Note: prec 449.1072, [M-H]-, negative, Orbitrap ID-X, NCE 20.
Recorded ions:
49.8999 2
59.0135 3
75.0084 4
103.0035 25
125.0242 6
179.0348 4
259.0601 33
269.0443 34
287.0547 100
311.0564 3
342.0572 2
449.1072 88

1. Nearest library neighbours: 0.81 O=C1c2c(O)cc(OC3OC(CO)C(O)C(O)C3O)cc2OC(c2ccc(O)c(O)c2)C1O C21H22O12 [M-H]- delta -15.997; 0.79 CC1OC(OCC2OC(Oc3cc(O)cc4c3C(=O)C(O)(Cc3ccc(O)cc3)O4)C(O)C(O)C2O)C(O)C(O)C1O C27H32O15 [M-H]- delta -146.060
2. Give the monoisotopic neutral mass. 450.1162
3. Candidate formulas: C15H26ClF2N2O7P (+2.3 ppm), C15H20F2N6O6S (+2.6 ppm), C21H22O11 (-3.9 ppm); 166 CHNOPSFCl formulas within 5 ppm
4. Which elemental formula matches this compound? C21H22O11
5. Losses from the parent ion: C6H10O5 (an anhydrohexose) to 287.0547, C6H12O6 (a hexose) to 269.0443
6. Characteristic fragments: 59.0135 = acetate or sugar cross-ring ion
7. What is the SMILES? c1(O)ccc(CC2(O)Oc3cc(O)cc(OC4OC(CO)C(O)C(O)C4O)c3C2=O)cc1
8. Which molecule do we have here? Hovetrichoside C
9. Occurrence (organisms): Hovenia trichocarpa
